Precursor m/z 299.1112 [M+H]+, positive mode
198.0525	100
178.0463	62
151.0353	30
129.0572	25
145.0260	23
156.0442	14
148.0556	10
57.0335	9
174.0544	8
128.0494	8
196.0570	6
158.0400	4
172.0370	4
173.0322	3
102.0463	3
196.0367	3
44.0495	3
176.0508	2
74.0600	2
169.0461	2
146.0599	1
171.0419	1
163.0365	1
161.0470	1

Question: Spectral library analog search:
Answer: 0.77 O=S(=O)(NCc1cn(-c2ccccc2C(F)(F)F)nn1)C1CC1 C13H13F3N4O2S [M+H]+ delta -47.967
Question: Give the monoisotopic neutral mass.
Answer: 298.1041
Question: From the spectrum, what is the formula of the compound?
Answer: C13H13F3N4O
Question: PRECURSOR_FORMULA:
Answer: C13H14F3N4O+
Question: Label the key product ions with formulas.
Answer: 145.0260 C7H4F3+; 57.0335 C3H5O+
Question: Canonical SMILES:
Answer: CCC(=O)NCc1cn(-c2cccc(C(F)(F)F)c2)nn1
Question: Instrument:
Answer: Orbitrap ID-X
Question: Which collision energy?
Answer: 60% (normalized)
